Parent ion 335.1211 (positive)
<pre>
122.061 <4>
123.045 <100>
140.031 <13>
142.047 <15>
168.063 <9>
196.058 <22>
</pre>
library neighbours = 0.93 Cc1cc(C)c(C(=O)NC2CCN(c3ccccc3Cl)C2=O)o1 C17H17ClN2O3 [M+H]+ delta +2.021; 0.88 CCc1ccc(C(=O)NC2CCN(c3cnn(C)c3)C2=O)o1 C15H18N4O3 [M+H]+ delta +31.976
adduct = [M+H]+
formula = C17H16F2N2O3
smiles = CCc1ccc(C(=O)NC2CCN(c3c(F)cccc3F)C2=O)o1
name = N-[1-(2,6-difluorophenyl)-2-oxopyrrolidin-3-yl]-5-ethylfuran-2-carboxamide
instrument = Bruker timsTOF Pro 2
collision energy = 40 eV
ccs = 176.5
